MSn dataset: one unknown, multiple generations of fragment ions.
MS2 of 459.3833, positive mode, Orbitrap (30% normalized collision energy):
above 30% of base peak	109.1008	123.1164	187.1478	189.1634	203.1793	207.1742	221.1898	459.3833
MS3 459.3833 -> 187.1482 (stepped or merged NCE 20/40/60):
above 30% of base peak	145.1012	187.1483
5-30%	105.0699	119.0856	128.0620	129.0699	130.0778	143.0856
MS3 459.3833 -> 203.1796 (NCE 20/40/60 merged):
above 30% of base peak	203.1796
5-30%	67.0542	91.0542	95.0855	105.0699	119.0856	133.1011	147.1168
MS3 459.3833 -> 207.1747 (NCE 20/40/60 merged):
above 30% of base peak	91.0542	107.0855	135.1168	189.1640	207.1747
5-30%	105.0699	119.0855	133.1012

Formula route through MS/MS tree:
C30H51O3+ -(C16H32O3)-> C14H19+
C30H51O3+ -(C15H28O3)-> C15H23+
C30H51O3+ -(C16H28O2)-> C14H23O+
adduct	[M+H-H2O]+
formula	C30H52O4
np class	Terpenoids / Triterpenoids / Dammarane and Protostane triterpenoids
name	Protopanaxatriol
smiles	C12(C)CC(O)C3C(C)(C)C(O)CCC3(C)C1CC(O)C1C(C(C)(O)CCC=C(C)C)CCC12C
main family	Araliaceae
